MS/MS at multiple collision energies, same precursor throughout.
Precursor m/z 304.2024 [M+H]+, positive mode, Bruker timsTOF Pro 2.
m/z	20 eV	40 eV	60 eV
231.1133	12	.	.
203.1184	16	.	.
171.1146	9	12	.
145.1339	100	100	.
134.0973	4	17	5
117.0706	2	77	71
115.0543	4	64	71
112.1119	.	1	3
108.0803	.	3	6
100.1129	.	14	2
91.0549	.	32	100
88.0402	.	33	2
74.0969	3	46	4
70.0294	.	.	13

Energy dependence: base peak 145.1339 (C7H17N2O+) at low CE -> 91.0549 (C7H7+) at high CE.
Q: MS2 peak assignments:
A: 231.1133 C13H15N2O2+, 203.1184 C12H15N2O+, 171.1146 C8H15N2O2+, 145.1339 C7H17N2O+, 134.0973 C9H12N+, 117.0706 C9H9+, 115.0543 C9H7+, 100.1129 C6H14N+
Q: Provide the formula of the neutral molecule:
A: C17H25N3O2
Q: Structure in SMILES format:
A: CCC(C)NC(=O)C(C)NC(=O)NC1CC1c1ccccc1
